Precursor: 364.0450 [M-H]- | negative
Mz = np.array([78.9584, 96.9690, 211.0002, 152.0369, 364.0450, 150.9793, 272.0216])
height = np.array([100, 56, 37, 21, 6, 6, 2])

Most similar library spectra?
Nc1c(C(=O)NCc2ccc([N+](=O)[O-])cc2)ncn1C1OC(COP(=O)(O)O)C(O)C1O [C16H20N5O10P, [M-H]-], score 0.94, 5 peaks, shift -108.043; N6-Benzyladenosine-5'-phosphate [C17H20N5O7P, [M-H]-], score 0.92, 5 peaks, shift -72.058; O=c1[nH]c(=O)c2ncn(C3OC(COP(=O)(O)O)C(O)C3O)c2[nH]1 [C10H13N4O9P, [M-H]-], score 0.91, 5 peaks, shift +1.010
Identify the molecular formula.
C10H13FN5O7P
How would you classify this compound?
Nucleosides, nucleotides, and analogues > Purine nucleotides > Purine ribonucleotides
Structural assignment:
Nc1nc(F)nc2c1ncn2C1OC(COP(=O)(O)O)C(O)C1O
What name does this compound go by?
fludarabine phosphate
Instrument:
Orbitrap ID-X
Energy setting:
30% (normalized)
